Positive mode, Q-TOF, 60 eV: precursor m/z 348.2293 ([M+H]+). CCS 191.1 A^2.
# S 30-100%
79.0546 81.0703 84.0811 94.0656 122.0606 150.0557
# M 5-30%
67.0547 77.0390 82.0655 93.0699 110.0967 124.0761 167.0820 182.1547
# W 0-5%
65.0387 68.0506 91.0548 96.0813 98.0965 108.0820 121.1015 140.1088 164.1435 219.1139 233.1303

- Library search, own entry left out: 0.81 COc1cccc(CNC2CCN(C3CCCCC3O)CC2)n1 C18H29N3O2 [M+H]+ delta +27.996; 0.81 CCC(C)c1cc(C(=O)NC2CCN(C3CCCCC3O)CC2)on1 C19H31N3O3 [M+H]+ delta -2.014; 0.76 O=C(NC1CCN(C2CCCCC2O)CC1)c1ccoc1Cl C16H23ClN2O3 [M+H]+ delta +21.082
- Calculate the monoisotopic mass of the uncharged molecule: 347.2209
- Possible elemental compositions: C19H29N3O3 (+3.3 ppm), C17H31F2N3S (+3.9 ppm), C16H33N3O3S (-6.4 ppm); 19 CHNOPSFCl formulas within 10 ppm
- What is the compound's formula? C19H29N3O3
- Notes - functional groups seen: amide, alcohol, tertiary amine, piperidine
- Common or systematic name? 2-cyclopropyl-N-[1-(2-hydroxycyclohexyl)piperidin-4-yl]-4-methyl-1,3-oxazole-5-carboxamide
- Please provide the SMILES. Cc1nc(C2CC2)oc1C(=O)NC1CCN(C2CCCCC2O)CC1
